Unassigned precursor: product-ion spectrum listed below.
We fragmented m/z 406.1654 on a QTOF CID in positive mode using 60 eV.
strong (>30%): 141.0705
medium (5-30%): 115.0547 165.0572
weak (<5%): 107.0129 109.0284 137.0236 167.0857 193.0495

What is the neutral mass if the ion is [M+H]+? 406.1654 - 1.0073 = 405.1581 Da.
formula_candidates=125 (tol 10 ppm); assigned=C24H23NO5; error=+1.2 ppm; rdbe=14
Consistent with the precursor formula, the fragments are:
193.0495 C10H9O4+, loss of C14H15NO
141.0705 C11H9+, loss of C13H15NO5
137.0236 C7H5O3+, loss of C17H19NO2
Q: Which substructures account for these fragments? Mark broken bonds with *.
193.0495 *C(=O)c1cc(OC)c2c(c1)OCCO2
141.0705 *Cc1cccc2ccccc12
The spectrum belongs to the C24H23NO5 compound COc1cc(C(=O)N2CC(OCc3cccc4ccccc34)C2)cc2c1OCCO2.
